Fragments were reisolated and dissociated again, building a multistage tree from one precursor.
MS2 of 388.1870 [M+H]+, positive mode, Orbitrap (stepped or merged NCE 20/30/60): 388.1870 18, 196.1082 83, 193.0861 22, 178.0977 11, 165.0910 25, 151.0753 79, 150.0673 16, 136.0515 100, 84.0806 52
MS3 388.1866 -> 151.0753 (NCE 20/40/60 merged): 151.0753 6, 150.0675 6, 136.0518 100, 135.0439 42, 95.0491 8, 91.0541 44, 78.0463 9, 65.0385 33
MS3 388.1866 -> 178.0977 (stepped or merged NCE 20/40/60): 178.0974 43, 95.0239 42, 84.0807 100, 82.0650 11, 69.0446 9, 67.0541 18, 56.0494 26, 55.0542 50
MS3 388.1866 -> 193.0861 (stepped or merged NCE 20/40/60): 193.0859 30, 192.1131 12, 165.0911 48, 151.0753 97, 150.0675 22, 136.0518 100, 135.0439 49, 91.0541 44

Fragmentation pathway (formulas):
C20H26N3O5+ -(C11H15N3O3)-> C9H11O2+
C20H26N3O5+ -(C11H14O4)-> C9H12N3O+
C20H26N3O5+ -(C9H13N3O2)-> C11H13O3+
formula: C20H25N3O5
smiles: COc1cccc(CCC(=O)N2CCC(n3cc(C(=O)O)cn3)CC2)c1OC
